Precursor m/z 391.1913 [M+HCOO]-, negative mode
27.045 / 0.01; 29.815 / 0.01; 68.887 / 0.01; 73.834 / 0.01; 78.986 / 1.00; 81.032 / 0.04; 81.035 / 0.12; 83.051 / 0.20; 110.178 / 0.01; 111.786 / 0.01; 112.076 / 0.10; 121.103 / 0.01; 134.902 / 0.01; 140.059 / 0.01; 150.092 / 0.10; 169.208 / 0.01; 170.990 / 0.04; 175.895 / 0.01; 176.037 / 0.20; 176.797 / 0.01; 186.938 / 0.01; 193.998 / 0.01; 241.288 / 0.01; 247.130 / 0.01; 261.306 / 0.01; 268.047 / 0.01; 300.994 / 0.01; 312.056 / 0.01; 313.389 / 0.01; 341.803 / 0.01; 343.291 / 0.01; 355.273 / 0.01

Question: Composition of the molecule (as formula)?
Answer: C16H30N2O4S
Question: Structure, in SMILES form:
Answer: C1N(C(=O)NC(C)CCS(C)(=O)=O)CC(C)(C)OC12CCCC2
Question: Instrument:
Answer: Bruker timsTOF Pro 2
Question: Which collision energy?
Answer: 60 eV
Question: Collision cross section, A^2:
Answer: 193.6
